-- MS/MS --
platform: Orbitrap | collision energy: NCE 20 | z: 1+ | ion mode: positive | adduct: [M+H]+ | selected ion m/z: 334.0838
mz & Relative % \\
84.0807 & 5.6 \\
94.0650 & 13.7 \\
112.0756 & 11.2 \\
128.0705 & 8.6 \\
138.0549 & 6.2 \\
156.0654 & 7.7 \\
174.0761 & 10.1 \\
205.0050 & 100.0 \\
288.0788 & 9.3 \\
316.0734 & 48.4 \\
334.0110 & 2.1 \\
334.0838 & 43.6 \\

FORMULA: C17H16ClNO4
SMILES: O=C(O)C1CCCN(C(=O)c2ccc(-c3ccccc3Cl)o2)C1
